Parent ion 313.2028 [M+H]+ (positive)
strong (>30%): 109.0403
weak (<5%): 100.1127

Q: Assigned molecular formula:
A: C18H24N4O
Q: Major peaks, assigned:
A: 109.0403 C5H5N2O+
Q: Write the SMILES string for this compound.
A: CC1CCCCN1Cc1ccc(NC(=O)c2cnn(C)c2)cc1
Q: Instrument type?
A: Bruker timsTOF Pro 2
Q: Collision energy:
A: 40 eV
Q: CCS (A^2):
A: 185.8
